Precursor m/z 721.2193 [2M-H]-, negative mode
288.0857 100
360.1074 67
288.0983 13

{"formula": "C16H18F3NO5", "smiles": "O=C(O)CCN(C(=O)c1ccc(OC(F)(F)F)cc1)C1CCOCC1", "instrument": "Bruker timsTOF Pro 2", "collision_energy": "40 eV", "ccs": "258.6"}
